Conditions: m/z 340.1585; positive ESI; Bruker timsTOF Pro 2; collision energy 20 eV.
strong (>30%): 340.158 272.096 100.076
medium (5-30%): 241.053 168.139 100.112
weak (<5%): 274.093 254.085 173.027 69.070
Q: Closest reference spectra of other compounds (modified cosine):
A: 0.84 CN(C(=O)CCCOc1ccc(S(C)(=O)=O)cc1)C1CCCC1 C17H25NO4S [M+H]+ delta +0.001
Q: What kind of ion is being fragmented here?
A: [M+H]+
Q: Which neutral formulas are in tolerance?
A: C10H25N7O2S2 (+0.3 ppm), C17H25NO4S (+2.3 ppm), C13H27ClN3O3P (+9.9 ppm); 42 CHNOPSFCl formulas within 10 ppm
Q: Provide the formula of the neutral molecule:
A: C17H25NO4S
Q: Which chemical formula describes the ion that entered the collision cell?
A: C17H26NO4S+
Q: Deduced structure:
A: CC(C1CC1)N(C)C(=O)CCCOc1ccc(S(C)(=O)=O)cc1
